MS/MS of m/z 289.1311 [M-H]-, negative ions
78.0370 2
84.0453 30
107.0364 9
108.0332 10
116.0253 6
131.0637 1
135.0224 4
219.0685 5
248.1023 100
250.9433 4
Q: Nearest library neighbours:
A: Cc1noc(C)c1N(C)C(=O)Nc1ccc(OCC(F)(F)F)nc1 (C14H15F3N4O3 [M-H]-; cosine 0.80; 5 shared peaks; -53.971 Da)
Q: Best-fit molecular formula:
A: C14H18N4O3
Q: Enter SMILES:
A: Cc1onc(C)c1N(C)C(=O)Nc1ccc(OCC)nc1
Q: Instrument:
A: Bruker timsTOF Pro 2
Q: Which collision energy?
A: 20/40/60 eV combined
Q: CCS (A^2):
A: 173.9
